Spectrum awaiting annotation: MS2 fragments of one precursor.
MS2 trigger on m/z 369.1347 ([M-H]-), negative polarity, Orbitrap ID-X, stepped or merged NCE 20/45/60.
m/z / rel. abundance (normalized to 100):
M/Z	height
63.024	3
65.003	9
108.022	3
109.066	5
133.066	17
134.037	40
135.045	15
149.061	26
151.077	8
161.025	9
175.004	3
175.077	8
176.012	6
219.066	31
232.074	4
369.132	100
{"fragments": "219.066 C12H11O4-, 175.077 C11H11O2-, 161.025 C9H5O3-, 151.077 C9H11O2-, 149.061 C9H9O2-, 135.045 C8H7O2-, 134.037 C8H6O2-, 133.066 C9H9O-", "formula": "C21H22O6", "rdbe": "11", "class": "Flavans", "np_class": "Shikimates and Phenylpropanoids > Flavonoids > Flavanones", "name": "5,7-dihydroxy-2-(4-hydroxy-3-methoxyphenyl)-6-(3-methylbut-2-enyl)-2,3-dihydrochromen-4-one", "smiles": "C1C(=O)c2c(cc(O)c(CC=C(C)C)c2O)OC1c1ccc(O)c(OC)c1"}
